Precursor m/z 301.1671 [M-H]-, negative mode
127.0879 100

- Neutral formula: C16H22N4O2
- Give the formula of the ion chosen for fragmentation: C16H21N4O2-
- Exercise: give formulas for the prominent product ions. 127.0879 C6H11N2O-
- List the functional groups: amide; urea; pyridine; piperidine
- Annotation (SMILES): NC(=O)C1CCCN(C(=O)Nc2cnc3c(c2)CCCC3)C1
- Instrument: Bruker timsTOF Pro 2
- Collision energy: 20/40 eV combined
- CCS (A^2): 178.9
